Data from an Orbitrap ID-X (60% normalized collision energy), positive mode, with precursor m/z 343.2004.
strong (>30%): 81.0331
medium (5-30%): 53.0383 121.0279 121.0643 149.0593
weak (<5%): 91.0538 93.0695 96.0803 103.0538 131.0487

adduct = [M+H]+
neutral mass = 342.1943
precursor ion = C20H27N2O3+
fragments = 149.0593 C9H9O2+, 121.0643 C8H9O+, 121.0279 C7H5O2+, 81.0331 C5H5O+, 53.0383 C4H5+
formula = C20H26N2O3
rdbe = 9
groups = amide, tertiary amine, benzene ring, piperidine, furan
smiles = CCOc1ccccc1C(=O)NCC1CCN(Cc2ccco2)CC1
